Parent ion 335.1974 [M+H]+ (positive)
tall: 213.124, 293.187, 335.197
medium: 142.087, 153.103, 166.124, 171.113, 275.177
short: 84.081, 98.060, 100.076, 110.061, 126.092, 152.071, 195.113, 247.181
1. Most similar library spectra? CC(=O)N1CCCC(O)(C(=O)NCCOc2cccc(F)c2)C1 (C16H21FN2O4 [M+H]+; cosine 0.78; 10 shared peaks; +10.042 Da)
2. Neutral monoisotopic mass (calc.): 334.1893
3. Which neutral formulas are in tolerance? C11H23F5N6 (-0.9 ppm), C18H26N2O4 (+2.6 ppm), C12H27N6O3P (+5.7 ppm), C8H25ClF2N10 (-5.7 ppm), C13H24F2N6O2 (-8.2 ppm); 29 CHNOPSFCl formulas within 10 ppm
4. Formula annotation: C18H26N2O4
5. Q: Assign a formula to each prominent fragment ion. 293.187 C16H25N2O3+; 275.177 C16H23N2O2+; 213.124 C10H17N2O3+
6. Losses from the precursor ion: C2H2O (ketene) to 293.187
7. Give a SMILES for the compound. CC(=O)N1CCCC(O)(C(=O)NCCOc2cc(C)cc(C)c2)C1
8. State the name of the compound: 1-acetyl-N-[2-(3,5-dimethylphenoxy)ethyl]-3-hydroxypiperidine-3-carboxamide
9. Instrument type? Bruker timsTOF Pro 2
10. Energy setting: 20 eV
11. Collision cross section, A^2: 176.7
